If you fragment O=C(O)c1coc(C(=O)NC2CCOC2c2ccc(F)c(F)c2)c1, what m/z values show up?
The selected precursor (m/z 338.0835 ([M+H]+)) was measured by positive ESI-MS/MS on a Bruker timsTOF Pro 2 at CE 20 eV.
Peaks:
338.0839   38%
320.0731   100%
308.0730   24%
208.0574   23%
183.0622   36%
182.0784   14%
165.0516   23%
139.0033   38%
CCS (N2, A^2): 177.2
